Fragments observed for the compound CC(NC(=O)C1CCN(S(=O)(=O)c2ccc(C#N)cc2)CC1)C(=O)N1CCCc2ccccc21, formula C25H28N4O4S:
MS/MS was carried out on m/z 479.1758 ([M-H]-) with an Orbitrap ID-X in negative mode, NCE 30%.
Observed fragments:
346.0878;100,
238.1353;98,
210.1040;42,
165.9969;32,
282.1255;28,
132.0819;26,
181.0081;15,
93.0015;10
